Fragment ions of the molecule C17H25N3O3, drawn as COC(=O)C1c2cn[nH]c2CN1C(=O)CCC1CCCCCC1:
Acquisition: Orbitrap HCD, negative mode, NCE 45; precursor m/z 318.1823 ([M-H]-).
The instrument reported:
> 30 % | 134.0355 [C6H4N3O-], 106.0406 [C5H4N3-]
5–30 % | 290.1871 [C16H24N3O2-], 166.0616 [C7H8N3O2-], 139.0508 [C6H7N2O2-], 108.0325 [C5H4N2O-], 107.0247 [C5H3N2O-], 105.0329 [C5H3N3-]
